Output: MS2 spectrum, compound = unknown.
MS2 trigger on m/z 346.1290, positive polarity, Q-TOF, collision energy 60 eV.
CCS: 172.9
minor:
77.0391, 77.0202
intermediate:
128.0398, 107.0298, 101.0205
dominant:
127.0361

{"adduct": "[M+H]+", "formula": "C16H21F2NO3S", "name": "3-{[(2,3-difluorophenyl)methyl][(oxolan-2-yl)methyl]amino}-1lambda6-thiolane-1,1-dione", "smiles": "O=S1(=O)CCC(N(Cc2cccc(F)c2F)CC2CCCO2)C1"}
